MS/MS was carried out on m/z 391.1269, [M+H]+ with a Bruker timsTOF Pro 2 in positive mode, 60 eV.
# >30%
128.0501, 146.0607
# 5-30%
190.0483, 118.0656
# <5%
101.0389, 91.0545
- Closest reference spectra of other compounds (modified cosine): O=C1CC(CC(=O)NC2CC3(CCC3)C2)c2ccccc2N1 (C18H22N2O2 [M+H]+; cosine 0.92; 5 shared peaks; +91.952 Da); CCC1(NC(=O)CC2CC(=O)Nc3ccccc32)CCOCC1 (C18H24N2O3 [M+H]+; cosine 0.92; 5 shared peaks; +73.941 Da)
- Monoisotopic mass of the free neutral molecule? 390.1191
- Which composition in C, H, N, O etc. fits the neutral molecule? C20H17F3N2O3
- Which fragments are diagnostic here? 91.0545 = benzyl/tropylium
- Structural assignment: c1c(OC(F)(F)F)ccc2c1CCCN2C(=O)C1CC(=O)Nc2ccccc21
